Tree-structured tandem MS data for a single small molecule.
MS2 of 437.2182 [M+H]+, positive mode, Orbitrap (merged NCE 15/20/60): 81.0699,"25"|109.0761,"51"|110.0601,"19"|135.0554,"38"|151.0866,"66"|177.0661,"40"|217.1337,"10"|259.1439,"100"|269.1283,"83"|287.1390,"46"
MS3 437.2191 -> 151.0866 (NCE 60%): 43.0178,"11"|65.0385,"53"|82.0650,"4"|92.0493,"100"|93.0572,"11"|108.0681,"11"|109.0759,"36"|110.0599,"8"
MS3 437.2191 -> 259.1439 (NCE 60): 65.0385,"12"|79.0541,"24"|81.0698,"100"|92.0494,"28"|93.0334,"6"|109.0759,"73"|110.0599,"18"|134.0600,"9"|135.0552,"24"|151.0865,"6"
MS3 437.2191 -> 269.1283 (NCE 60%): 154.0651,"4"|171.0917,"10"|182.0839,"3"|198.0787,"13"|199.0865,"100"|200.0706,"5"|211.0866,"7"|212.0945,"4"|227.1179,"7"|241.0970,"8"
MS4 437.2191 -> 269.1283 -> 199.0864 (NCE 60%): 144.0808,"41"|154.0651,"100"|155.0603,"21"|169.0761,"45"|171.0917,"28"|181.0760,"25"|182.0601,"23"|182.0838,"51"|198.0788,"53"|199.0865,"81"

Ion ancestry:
C24H29N4O4+ -(C16H18N2O3)-> C8H11N2O+
C24H29N4O4+ -(C9H10N2O2)-> C15H19N2O2+
C24H29N4O4+ -(C8H12N2O2)-> C16H17N2O2+ -(C4H6O)-> C12H11N2O+
{"formula": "C24H28N4O4", "smiles": "c1(NC(=O)C2CCC(C(=O)Nc3cccc(NC(C)=O)c3)CC2)cccc(NC(C)=O)c1"}
